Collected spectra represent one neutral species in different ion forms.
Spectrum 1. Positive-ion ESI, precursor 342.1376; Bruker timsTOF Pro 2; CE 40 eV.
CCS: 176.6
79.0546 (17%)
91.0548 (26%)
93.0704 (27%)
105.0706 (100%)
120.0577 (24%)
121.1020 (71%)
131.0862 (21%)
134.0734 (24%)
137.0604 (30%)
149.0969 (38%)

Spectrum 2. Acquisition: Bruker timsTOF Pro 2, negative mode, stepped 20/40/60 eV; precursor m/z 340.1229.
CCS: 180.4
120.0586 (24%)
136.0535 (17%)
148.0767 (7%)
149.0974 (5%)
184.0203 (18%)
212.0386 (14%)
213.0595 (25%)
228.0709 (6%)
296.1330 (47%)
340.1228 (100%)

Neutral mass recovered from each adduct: 341.1303 from 342.1376 as [M+H]+; 341.1302 from 340.1229 as [M-H]-.
What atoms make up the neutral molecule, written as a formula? C16H23NO5S
Give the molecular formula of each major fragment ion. from the [M+H]+ precursor, 149.0969 C10H13O+, 121.1020 C9H13+, 105.0706 C8H9+, 93.0704 C7H9+, 91.0548 C7H7+
Connectivity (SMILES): C1CC(C(=O)O)CCN1S(=O)(=O)c1ccc(OCC)c(C)c1C
